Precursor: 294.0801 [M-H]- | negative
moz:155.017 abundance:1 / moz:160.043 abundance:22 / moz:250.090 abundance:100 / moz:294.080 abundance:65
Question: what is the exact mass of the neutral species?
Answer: 295.0878
Question: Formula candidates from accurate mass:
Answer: C12H19F2NOS2 (-0.8 ppm), C14H17NO4S (-1.5 ppm), C11H15F2NO6 (+2.1 ppm), C12H11F2N5O2 (-2.4 ppm), C9H17F4NO3S (+2.9 ppm); 15 CHNOPSFCl formulas within 5 ppm
Question: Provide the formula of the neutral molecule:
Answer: C14H17NO4S
Question: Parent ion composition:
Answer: C14H16NO4S-
Question: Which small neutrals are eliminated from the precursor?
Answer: CO2 (carbon dioxide) to 250.090
Question: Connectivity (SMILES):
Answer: N1(S(=O)(=O)c2ccc(C)c(C(=O)O)c2)CC2CCC1C2
Question: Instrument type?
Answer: Orbitrap ID-X
Question: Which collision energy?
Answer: 20% (normalized)
